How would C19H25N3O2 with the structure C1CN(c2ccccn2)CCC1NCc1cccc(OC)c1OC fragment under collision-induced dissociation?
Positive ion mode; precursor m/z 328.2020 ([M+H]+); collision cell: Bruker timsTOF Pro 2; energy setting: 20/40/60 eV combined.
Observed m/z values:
over 30%: 135.0444 [C8H7O2+], 136.0521, 151.0757 [C9H11O2+]. 5 to 30%: 91.0544 [C7H7+], 107.0607 [C6H7N2+], 161.1077 [C10H13N2+], 328.2026 [C19H26N3O2+].
